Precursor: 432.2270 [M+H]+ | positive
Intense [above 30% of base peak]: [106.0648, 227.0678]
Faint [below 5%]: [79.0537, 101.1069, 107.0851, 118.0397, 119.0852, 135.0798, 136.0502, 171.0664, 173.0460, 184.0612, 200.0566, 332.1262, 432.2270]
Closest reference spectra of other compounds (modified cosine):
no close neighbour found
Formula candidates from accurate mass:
C17H39FN3O2PS2 (-1.9 ppm), C22H25N9O (+3.5 ppm), C14H35ClN7O4P (+4.8 ppm); 53 CHNOPSFCl formulas within 5 ppm
Which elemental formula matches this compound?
C22H25N9O
Product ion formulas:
227.0678 C10H7N6O+; 106.0648 C7H8N+
Molecular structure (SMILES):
CN1CCN(Cc2ccc(NC(=O)c3[nH]ncc3Nc3ncnc4[nH]ccc34)cc2)CC1
Instrument:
Orbitrap ID-X
Energy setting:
NCE 15/20/60 merged
